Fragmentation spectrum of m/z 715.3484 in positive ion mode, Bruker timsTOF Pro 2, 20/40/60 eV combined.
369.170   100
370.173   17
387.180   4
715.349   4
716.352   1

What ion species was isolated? [2M+Na]+
MolecularFormula: C21H22N4O
What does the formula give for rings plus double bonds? 13
